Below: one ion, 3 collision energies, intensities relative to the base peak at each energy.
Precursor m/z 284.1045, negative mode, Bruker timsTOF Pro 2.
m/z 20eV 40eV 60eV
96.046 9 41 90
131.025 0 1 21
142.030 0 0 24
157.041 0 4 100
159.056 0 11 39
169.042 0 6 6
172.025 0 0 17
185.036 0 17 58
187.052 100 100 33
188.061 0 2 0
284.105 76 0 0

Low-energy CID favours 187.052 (C10H7N2O2-), whereas high-energy CID favours 157.041 (C9H5N2O-).
adduct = [M-H]-
fragments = 187.052 C10H7N2O2-, 159.056 C9H7N2O-, 157.041 C9H5N2O-, 142.030 C9H4NO-, 131.025 C7H3N2O-, 96.046 C5H6NO-
formula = C15H15N3O3
smiles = Cc1nc(C)c(C(=O)Nc2ccc3c(c2)CCC(=O)N3)o1
name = 2,4-dimethyl-N-(2-oxo-1,2,3,4-tetrahydroquinolin-6-yl)-1,3-oxazole-5-carboxamide
